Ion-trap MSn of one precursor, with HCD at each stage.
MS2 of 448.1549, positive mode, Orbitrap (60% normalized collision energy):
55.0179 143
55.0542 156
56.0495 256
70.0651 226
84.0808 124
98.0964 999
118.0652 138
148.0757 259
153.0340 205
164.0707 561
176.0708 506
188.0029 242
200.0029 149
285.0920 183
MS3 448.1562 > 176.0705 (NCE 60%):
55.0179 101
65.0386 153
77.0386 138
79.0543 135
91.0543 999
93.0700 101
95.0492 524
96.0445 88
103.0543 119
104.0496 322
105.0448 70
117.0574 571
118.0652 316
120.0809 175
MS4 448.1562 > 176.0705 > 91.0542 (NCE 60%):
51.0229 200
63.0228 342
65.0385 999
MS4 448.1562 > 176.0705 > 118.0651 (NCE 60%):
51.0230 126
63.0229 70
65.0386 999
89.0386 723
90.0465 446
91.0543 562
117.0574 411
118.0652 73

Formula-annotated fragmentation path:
C23H28Cl2N3O2+ -(C13H18Cl2N2)-> C10H10NO2+ -(C3H3NO2)-> C7H7+
C23H28Cl2N3O2+ -(C13H18Cl2N2)-> C10H10NO2+ -(C2H2O2)-> C8H8N+
1. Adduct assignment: [M+H]+
2. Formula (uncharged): C23H27Cl2N3O2
3. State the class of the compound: Piperazines
4. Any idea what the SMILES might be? O=C1CCc2ccc(OCCCCN3CCN(c4cccc(Cl)c4Cl)CC3)cc2N1
5. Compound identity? Aripiprazole
